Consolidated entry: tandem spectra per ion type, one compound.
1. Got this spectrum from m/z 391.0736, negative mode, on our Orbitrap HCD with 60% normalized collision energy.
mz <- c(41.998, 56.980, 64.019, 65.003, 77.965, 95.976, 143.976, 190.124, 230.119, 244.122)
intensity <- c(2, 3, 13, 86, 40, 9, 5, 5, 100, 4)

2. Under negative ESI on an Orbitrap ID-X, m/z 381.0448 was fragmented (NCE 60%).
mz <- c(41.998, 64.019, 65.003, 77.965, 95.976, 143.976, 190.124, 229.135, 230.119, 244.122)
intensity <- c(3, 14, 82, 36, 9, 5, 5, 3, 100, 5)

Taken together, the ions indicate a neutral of 346.0754 from 391.0736 as [M+HCOO]-; 346.0754 from 381.0448 as [M+Cl]-.
Q: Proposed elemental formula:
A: C14H19ClN2O4S
Q: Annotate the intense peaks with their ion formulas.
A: from the [M+HCOO]- precursor, 230.119 C14H16NO2-, 143.976 C4H2NO3S-, 77.965 NO2S-, 65.003 C4HO-, 64.019 C4H2N-
Q: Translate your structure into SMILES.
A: C(C)(NC(=O)c1cc(S(N)(=O)=O)c(Cl)o1)C1CC2CCC1C2
Q: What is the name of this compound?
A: N-(1-{bicyclo[2.2.1]heptan-2-yl}ethyl)-5-chloro-4-sulfamoylfuran-2-carboxamide
